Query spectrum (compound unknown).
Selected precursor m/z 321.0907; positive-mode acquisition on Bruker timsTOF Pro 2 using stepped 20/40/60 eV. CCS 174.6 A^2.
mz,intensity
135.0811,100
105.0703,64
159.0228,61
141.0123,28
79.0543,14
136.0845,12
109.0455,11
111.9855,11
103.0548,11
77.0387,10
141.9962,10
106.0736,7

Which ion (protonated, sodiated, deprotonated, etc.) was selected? [M+H]+
Elemental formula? C15H16N2O4S
SMILES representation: COc1ccc(C)cc1CC(=O)NCc1nc(C(=O)O)cs1
